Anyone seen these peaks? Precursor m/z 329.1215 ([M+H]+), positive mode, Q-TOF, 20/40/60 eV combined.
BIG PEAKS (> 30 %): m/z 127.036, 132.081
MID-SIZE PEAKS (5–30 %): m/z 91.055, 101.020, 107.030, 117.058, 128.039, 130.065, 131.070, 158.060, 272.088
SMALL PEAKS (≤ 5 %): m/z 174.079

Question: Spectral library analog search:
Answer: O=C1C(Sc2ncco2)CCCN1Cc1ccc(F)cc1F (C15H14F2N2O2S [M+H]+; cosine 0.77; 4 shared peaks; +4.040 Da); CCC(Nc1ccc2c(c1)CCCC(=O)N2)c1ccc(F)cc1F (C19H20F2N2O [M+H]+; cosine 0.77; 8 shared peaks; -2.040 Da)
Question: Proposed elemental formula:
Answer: C17H14F2N4O
Question: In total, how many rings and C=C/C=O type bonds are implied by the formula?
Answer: 12
Question: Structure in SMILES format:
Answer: Cc1cccc(-n2cc(C(=O)NCc3cc(F)ccc3F)nn2)c1
Question: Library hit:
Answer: N-[(2,5-difluorophenyl)methyl]-1-(3-methylphenyl)-1H-1,2,3-triazole-4-carboxamide
